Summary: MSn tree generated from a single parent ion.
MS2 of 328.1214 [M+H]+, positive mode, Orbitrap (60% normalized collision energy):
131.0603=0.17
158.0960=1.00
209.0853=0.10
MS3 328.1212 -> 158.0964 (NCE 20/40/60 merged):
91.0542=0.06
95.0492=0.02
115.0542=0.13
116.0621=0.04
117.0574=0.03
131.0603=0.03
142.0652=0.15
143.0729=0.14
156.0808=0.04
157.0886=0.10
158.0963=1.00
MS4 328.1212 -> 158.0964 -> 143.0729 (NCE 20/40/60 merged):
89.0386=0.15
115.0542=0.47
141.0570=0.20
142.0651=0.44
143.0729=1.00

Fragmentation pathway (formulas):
C18H19ClN3O+ -(C7H7ClN2O)-> C11H12N+ -(CH3)-> C10H9N+
Elemental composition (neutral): C18H18ClN3O. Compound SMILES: Cc1cc2cc(CNC(=O)Nc3ccc(Cl)cc3)ccc2n1C.
